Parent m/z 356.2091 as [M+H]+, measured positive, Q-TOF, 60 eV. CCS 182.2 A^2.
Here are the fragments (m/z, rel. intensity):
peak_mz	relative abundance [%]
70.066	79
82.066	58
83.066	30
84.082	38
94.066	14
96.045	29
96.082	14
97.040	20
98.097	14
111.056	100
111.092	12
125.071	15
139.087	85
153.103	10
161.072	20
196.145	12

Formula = C19H25N5O2
Smiles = c1(CN2CCC3C(C2)NC(=O)N3C(C)C)nc2ccccc2c(=O)n1C
